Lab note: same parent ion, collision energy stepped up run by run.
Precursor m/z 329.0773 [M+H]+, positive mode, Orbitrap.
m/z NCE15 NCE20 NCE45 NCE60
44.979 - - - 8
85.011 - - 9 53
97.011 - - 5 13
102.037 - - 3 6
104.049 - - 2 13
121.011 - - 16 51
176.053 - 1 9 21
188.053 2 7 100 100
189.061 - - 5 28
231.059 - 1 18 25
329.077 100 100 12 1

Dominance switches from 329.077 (C17H17N2OS2+) to 188.053 (C11H10NS+) across the collision energy range.
- Annotate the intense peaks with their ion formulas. 231.059 C12H11N2OS+; 189.061 C11H11NS+; 188.053 C11H10NS+; 176.053 C10H10NS+; 97.011 C5H5S+; 85.011 C4H5S+
- MolecularFormula: C17H16N2OS2
- Deduced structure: Cc1nc(-c2ccccc2)sc1CNC(=O)Cc1cccs1
